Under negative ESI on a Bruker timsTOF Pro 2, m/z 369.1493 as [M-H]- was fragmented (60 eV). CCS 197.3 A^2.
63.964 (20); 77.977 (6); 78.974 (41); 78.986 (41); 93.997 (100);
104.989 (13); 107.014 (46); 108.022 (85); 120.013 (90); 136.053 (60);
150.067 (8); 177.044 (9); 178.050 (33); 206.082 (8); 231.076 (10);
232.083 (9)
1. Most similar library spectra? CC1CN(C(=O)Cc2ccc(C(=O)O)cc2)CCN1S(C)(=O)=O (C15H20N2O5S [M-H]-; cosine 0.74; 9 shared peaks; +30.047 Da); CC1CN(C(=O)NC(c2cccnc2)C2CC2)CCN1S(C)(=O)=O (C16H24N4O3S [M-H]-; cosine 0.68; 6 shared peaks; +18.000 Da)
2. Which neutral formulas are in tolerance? C17H26N2O5S (+0.9 ppm), C13H26N2O10 (-5.9 ppm), C14H28Cl2N4O3 (+7.4 ppm), C21H26N2S2 (+7.7 ppm); 84 CHNOPSFCl formulas within 10 ppm
3. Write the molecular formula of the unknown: C17H26N2O5S
4. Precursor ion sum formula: C17H25N2O5S-
5. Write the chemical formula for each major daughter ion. 178.050 C9H8NO3-; 136.053 C8H8O2-; 120.013 C3H6NO2S-; 104.989 C2H3NO2S-; 93.997 CH4NO2S-; 78.986 CH3O2S-; 78.974 HNO2S-; 63.964 O2S-
6. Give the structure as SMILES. CCOc1ccc(OCC)c(C(=O)N2CCC(NS(C)(=O)=O)CC2)c1
